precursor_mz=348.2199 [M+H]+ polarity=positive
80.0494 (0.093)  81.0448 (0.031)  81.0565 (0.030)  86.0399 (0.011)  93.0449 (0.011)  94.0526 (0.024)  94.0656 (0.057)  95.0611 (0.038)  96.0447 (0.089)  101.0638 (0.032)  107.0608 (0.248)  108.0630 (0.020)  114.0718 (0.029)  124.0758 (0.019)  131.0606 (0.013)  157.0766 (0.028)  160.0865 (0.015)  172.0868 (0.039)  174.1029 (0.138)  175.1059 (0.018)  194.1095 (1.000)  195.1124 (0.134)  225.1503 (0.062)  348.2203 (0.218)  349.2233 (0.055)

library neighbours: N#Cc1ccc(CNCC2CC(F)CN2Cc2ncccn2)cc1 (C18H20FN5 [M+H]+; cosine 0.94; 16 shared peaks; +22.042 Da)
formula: C18H26FN5O
fragments: 194.1095 C10H13FN3+; 174.1029 C10H12N3+; 107.0608 C6H7N2+
smiles: CCc1noc(C)c1CN(C)CC1CC(F)CN1Cc1ncccn1
instrument: Bruker timsTOF Pro 2
collision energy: stepped 20/40/60 eV
ccs: 175.5
